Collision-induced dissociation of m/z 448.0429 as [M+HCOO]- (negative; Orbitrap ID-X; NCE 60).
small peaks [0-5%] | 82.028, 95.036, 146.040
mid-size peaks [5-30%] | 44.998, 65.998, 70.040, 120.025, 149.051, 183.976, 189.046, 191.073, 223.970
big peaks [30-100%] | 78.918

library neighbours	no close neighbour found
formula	C17H15BrFN5O
groups	amide, benzene ring, aryl fluoride, aryl bromide
smiles	n1nn(Cc2ccc(F)cc2)c(N)c1C(=O)Nc1ccc(C)cc1Br
